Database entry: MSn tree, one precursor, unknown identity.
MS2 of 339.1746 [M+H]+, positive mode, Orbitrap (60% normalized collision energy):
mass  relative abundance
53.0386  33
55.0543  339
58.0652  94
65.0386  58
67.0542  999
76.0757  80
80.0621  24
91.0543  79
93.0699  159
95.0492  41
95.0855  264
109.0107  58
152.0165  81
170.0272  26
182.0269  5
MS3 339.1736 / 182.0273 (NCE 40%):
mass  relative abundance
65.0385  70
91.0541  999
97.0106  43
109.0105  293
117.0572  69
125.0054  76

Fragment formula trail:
C17H27N2O3S+, minus C9H19NO gives C8H8NO2S+
Suggest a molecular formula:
C17H26N2O3S
In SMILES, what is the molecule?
CN(CCO)S(=O)(=O)c1ccccc1CNC1CCC12CCC2
